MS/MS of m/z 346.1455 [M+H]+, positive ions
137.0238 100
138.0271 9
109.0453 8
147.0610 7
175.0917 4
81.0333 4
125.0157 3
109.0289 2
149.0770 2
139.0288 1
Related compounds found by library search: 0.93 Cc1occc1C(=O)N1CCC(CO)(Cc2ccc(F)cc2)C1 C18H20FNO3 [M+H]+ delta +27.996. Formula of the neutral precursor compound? C19H20FNO4. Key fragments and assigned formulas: 175.0917 C12H12F+; 147.0610 C10H8F+; 137.0238 C7H5O3+; 109.0453 C7H6F+; 81.0333 C5H5O+. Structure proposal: O=C(NCC1(c2ccc(F)cc2)CCOCC1)c1ccc(O)cc1O. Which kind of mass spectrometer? Bruker timsTOF Pro 2. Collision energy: 40 eV. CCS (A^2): 181.8.
